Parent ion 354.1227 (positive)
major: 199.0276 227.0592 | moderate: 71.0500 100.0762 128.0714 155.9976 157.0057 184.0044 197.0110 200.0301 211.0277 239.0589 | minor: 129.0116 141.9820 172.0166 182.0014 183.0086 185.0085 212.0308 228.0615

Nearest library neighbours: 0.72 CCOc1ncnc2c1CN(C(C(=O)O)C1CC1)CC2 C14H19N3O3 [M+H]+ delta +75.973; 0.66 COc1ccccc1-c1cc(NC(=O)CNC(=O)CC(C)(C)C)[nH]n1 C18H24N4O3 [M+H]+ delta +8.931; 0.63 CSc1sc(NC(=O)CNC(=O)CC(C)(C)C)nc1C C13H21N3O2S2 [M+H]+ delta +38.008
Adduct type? [M+H]+
Possible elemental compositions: C13H21ClFN3O5 (+0.1 ppm), C16H20ClN3O4 (+3.4 ppm), C18H11N9 (+4.8 ppm), C12H18F3N5O2S (+5.9 ppm); 82 CHNOPSFCl formulas within 10 ppm
Neutral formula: C16H20ClN3O4
Structure, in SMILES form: CCOc1c(Cl)cc(-c2noc(C3OCCC3CN)n2)cc1OC
Name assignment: 1-[(2S,3S)-2-[3-(3-chloro-4-ethoxy-5-methoxyphenyl)-1,2,4-oxadiazol-5-yl]oxolan-3-yl]methanamine
MS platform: Bruker timsTOF Pro 2
CE: 40 eV
Collision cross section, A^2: 191.8
